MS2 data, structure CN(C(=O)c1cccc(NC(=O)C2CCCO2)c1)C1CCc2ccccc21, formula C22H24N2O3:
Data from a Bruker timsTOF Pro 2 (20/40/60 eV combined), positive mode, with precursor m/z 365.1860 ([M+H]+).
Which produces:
mass,abundance [%],label
117.071,100,C9H9+
249.124,99,C13H17N2O3+
151.088,71,C8H11N2O+
115.055,21,C9H7+
218.082,18,C12H12NO3+
71.050,18,C4H7O+
94.066,15,C6H8N+
91.055,9,C7H7+
120.045,6,C7H6NO+
